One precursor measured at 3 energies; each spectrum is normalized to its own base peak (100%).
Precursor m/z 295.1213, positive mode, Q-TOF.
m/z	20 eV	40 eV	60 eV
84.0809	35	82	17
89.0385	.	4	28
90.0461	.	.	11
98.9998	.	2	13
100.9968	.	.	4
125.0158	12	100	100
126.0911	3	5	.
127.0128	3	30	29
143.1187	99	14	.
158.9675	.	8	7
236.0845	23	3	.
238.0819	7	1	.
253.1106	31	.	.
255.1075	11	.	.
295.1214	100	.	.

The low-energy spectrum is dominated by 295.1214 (C15H20ClN2O2+), the high-energy spectrum by 125.0158 (C7H6Cl+).
1. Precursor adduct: [M+H]+
2. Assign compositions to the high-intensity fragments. 253.1106 C13H18ClN2O+, 236.0845 C13H15ClNO+, 143.1187 C7H15N2O+, 125.0158 C7H6Cl+, 90.0461 C7H6+, 89.0385 C7H5+, 84.0809 C5H10N+
3. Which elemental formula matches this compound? C15H19ClN2O2
4. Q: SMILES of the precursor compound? CC(=O)NC1CCN(C(=O)Cc2cccc(Cl)c2)CC1
